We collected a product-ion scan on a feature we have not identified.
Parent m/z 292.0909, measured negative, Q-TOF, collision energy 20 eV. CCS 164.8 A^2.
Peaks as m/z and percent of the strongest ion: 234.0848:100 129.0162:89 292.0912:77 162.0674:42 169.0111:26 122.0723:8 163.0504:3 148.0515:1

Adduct [M-H]- -> M = 292.0909 + 1.0073 = 293.0982 Da
33 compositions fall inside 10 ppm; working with C14H13F2N3O2 (+2.0 ppm; RDBE 9).
Going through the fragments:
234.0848 C12H10F2N3-, loss of C2H2O2
169.0111 C8H3F2O2-, loss of C6H9N3
162.0674 C8H8N3O-, loss of C6H4F2O
129.0162 C6H3F2O-, loss of C8H9N3O
122.0723 C6H8N3-, loss of C8H4F2O2
Portions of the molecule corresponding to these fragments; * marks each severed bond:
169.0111 *C(=O)COc1ccc(F)c(F)c1
162.0674 *CC(=O)Nc1n[nH]cc1C1CC1
129.0162 *Oc1ccc(F)c(F)c1
122.0723 *Nc1n[nH]cc1C1CC1
Record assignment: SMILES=O=C(COc1ccc(F)c(F)c1)Nc1n[nH]cc1C1CC1; formula=C14H13F2N3O2
